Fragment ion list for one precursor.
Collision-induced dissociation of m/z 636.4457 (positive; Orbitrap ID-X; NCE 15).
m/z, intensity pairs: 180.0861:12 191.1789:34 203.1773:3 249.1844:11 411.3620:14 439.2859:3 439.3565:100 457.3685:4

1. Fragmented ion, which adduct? [M+NH4]+
2. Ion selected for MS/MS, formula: C36H62NO8+
3. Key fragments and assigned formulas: 439.3565 C30H47O2+, 411.3620 C29H47O+, 191.1789 C14H23+
4. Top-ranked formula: C36H58O8
5. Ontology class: Prenol lipids
6. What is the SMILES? C12CCC3(C)C(CC=C4C5CC(C)(C)CCC5(C(=O)OC5OC(CO)C(O)C(O)C5O)CCC43C)C1(C)CCC(O)C2(C)C
7. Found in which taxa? Panax japonicus, Hemsleya macrosperma, Hemsleya graciliflora, Hemsleya chinensis, among others
